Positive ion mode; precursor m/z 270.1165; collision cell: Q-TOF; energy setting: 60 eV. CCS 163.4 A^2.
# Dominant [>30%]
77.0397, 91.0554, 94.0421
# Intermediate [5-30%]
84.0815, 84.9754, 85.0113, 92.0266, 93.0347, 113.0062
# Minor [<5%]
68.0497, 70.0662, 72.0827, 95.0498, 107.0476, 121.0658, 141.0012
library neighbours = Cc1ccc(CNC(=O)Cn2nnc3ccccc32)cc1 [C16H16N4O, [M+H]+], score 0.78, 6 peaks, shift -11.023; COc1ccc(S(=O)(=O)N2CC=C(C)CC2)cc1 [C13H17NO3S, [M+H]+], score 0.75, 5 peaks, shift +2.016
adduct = [M+H]+
neutral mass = 269.1086
formula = C13H19NO3S
fragments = 141.0012 C6H5O2S+, 113.0062 C5H5OS+, 94.0421 C6H6O+, 93.0347 C6H5O+, 92.0266 C6H4O+, 91.0554 C7H7+, 84.0815 C5H10N+, 77.0397 C6H5+
diagnostic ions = 77.0397 = phenyl
smiles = CCOc1cccc(S(=O)(=O)NC2CC2CC)c1
